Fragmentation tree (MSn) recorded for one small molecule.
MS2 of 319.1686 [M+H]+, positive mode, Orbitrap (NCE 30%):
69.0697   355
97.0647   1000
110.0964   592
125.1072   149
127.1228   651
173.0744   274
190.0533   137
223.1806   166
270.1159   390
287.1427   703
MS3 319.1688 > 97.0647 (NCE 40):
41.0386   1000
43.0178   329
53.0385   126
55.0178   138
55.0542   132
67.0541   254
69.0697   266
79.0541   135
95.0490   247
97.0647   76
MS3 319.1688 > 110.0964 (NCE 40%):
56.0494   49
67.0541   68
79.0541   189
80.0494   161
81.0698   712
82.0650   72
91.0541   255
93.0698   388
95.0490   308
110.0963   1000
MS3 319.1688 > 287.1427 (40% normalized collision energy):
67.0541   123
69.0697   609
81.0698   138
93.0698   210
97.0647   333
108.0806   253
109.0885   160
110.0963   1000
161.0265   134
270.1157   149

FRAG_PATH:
C14H27N2O4S+ -(C8H18N2O3S)-> C6H9O+
C14H27N2O4S+ -(C7H15NO4S)-> C7H12N+
C14H27N2O4S+ -(CH4O)-> C13H23N2O3S+
What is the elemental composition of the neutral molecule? C14H26N2O4S. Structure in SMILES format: COC1(CS(=O)(=O)N2CC3CCCC3(N)C2)CCOCC1.
